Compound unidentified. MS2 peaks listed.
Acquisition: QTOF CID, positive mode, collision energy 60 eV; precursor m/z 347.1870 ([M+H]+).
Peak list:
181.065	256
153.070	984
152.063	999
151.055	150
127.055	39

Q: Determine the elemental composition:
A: C21H22N4O
Q: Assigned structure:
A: n1(C)ccnc1N1CCN(C(=O)c2ccc(-c3ccccc3)cc2)CC1
